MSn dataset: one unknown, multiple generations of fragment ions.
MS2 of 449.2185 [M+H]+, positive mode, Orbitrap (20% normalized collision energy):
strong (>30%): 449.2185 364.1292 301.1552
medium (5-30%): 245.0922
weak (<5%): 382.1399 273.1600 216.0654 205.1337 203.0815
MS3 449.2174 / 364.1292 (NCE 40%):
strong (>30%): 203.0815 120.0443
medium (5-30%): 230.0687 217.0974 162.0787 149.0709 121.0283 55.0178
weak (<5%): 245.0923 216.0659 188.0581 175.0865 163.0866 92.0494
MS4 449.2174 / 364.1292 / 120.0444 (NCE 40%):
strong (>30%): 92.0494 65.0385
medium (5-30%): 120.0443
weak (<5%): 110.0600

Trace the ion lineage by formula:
C25H29N4O4+, minus C5H11N gives C20H18N3O4+, minus C13H12N2O3 gives C7H6NO+
Based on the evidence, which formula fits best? C25H28N4O4
2D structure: COc1ccccc1-c1noc(CCCC(=O)Nc2ccc(C(=O)N3CCCCC3)cc2)n1
